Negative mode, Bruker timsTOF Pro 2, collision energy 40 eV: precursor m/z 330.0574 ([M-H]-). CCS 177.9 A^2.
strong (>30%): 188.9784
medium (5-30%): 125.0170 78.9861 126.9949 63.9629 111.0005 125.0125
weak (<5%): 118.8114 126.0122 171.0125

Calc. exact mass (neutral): 331.0645. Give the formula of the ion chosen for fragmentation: C14H17ClNO4S-. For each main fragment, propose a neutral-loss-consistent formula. 188.9784 C7H6ClO2S-, 78.9861 CH3O2S-, 63.9629 O2S-. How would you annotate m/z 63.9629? O2S-. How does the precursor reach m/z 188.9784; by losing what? C7H11NO2. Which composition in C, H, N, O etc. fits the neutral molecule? C14H18ClNO4S. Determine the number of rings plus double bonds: 6. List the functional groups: amide, benzene ring, aryl chloride. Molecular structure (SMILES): CC(NC(=O)CS(=O)(=O)c1ccc(Cl)cc1)C1CCCO1.
